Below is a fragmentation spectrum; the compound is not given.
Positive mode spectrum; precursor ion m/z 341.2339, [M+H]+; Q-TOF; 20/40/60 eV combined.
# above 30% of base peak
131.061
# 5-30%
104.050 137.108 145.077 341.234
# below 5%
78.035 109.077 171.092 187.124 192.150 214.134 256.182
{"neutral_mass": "340.2263", "precursor_ion": "C20H29N4O+", "fragments": "214.134 C13H16N3+, 145.077 C9H9N2+, 137.108 C8H13N2+, 131.061 C8H7N2+, 104.050 C7H6N+", "formula": "C20H28N4O", "rdbe": "9", "groups": "amide, tertiary amine, pyridine, piperidine, pyrazole", "name": "4-methyl-1-[1-({pyrazolo[1,5-a]pyridin-3-yl}methyl)piperidine-4-carbonyl]piperidine", "smiles": "c1ccn2ncc(CN3CCC(C(=O)N4CCC(C)CC4)CC3)c2c1"}
